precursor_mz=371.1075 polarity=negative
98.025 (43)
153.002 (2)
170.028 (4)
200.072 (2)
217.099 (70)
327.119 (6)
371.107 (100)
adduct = [M-H]-
formula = C19H20N2O4S
precursor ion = C19H19N2O4S-
fragments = 327.119 C18H19N2O2S-, 217.099 C12H13N2O2-, 98.025 C4H4NO2-
smiles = O=C(O)CC(NC(=O)C1CC(=O)N(Cc2ccccc2)C1)c1cccs1
instrument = Bruker timsTOF Pro 2
collision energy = stepped 20/40/60 eV
ccs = 191.0
